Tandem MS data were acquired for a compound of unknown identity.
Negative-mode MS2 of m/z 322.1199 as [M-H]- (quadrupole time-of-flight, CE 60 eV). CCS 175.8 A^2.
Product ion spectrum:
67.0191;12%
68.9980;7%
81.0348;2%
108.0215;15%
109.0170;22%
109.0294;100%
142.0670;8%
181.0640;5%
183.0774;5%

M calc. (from [M-H]-): 322.1199 + 1.0073 = 323.1272 Da
10 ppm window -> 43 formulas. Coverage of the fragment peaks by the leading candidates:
C18H17N3O3 +0.6 ppm, 100%
C15H18FN3O4 -3.0 ppm, 100%
C12H18N7O2P +3.8 ppm, 100%
Result: C18H17N3O3 (+0.6 ppm, RDBE 12). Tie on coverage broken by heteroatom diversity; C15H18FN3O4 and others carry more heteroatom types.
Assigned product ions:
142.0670 C10H8N-, loss of C8H8N2O3
109.0294 C6H5O2-, loss of C12H11N3O
Substructure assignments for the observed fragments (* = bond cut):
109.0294 *c1cc(O)cc(O)c1
Final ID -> c1c(-c2cccc(CNC(=O)c3cc(O)cc(O)c3)c2)cnn1C | C18H17N3O3
